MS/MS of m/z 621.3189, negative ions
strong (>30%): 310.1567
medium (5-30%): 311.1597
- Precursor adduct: [2M-H]-
- From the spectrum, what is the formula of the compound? C18H21N3O2
- What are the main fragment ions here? 310.1567 C18H20N3O2-
- MS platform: Bruker timsTOF Pro 2
- Energy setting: 40 eV
- CCS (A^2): 253.5
